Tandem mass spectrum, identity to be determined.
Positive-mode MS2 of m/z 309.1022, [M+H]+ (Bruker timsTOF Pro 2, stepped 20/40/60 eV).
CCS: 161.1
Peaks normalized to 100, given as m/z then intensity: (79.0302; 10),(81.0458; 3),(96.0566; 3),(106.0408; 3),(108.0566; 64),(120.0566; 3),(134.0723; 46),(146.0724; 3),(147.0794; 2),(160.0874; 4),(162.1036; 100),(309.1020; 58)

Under [M+H]+, neutral M equals 309.1022 - 1.0073 = 308.0949 Da.
Candidate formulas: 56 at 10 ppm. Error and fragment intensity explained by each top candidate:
C13H13F5N2O +0.4 ppm, 100%
C13H14ClFN6 -1.1 ppm, 100%
C11H10F2N8O +1.2 ppm, 100%
C13H16N4O3S +2.0 ppm, 100%
C19H17O2P -5.5 ppm, 100%
The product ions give C13H16N4O3S and C19H17O2P the same support; formula: C13H16N4O3S (+2.0 ppm, RDBE 8).
Reading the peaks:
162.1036 C9H12N3+, loss of C4H5NO3S
160.0874 C9H10N3+, loss of C4H7NO3S
134.0723 C7H8N3+, loss of C6H9NO3S
108.0566 C5H6N3+, loss of C8H11NO3S
106.0408 C5H4N3+, loss of C8H13NO3S
81.0458 C4H5N2+, loss of C9H12N2O3S
79.0302 C4H3N2+, loss of C9H14N2O3S
Each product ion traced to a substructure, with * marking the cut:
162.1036 *C1CCN(c2ncccn2)CC1
160.0874 *C1CCN(c2ncccn2)CC1
81.0458 *c1ncccn1
79.0302 *c1ncccn1
Structure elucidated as O=S(=O)(NC1CCN(c2ncccn2)CC1)c1ccco1; its formula is C13H16N4O3S.
